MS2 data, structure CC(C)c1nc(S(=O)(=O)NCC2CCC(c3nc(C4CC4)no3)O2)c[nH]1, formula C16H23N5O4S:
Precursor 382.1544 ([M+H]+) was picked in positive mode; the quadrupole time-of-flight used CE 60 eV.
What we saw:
{{"mz": 80.0497, "int": 42} [C5H6N+] {"mz": 82.0650, "int": 83} [C5H8N+] {"mz": 100.0757, "int": 37} [C5H10NO+] {"mz": 109.0762, "int": 66} [C6H9N2+] {"mz": 110.0836, "int": 21} [C6H10N2+] {"mz": 111.0922, "int": 37} [C6H11N2+] {"mz": 129.0483, "int": 30} [C5H9N2S+] {"mz": 173.0388, "int": 100}}
Collision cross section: 184.8
